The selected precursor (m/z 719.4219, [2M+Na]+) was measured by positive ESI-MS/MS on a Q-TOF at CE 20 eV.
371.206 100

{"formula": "C18H28N4O3", "fragments": "371.206 C18H28N4NaO3+"}
